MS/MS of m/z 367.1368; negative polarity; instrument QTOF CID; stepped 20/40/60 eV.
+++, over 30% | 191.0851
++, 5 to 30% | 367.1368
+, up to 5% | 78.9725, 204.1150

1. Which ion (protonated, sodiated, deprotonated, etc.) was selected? [M-H]-
2. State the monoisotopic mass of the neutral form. 368.1440
3. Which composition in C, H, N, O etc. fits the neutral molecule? C14H28N2O5S2
4. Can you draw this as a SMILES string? CS(=O)(=O)NCC1CCCN(S(=O)(=O)CCC2CCOCC2)C1
